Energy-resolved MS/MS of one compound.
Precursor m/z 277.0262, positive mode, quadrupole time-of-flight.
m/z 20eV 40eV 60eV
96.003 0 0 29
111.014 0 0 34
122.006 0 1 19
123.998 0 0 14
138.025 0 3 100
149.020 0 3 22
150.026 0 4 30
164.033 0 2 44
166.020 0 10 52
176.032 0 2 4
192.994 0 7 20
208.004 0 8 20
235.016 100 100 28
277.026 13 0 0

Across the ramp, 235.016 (C8H6F3N2OS+) is the base peak at the low end and 138.025 (C6H6N2S+) at the high end.
Question: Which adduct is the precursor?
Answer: [M+H]+
Question: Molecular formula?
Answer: C10H7F3N2O2S
Question: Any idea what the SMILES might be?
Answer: CC(=O)Nc1nc2ccc(OC(F)(F)F)cc2s1
